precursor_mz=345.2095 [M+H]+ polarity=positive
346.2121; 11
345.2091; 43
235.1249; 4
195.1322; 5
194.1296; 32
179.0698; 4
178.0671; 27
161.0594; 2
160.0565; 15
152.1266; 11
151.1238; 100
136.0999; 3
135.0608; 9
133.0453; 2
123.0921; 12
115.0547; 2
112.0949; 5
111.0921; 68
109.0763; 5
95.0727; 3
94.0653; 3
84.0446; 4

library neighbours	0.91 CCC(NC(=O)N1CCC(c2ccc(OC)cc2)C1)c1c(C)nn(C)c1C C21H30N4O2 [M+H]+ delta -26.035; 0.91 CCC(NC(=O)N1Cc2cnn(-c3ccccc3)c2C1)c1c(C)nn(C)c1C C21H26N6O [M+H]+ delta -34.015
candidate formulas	C21H29ClN2 (+0.9 ppm), C19H25FN4O (+2.9 ppm), C13H27F3N4O3 (-3.8 ppm), C16H29FN4OS (-6.9 ppm), C12H22F2N10 (+7.3 ppm); 30 CHNOPSFCl formulas within 10 ppm
formula	C19H25FN4O
fragments	194.1296 C10H16N3O+, 178.0671 C10H9FNO+, 160.0565 C10H7FN+, 135.0608 C9H8F+, 123.0921 C7H11N2+, 111.0921 C6H11N2+, 109.0763 C6H9N2+, 84.0446 C4H6NO+
smiles	CCC(NC(=O)N1CCc2cc(F)ccc2C1)c1c(C)nn(C)c1C
instrument	Bruker timsTOF Pro 2
collision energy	20/40/60 eV combined
ccs	186.9
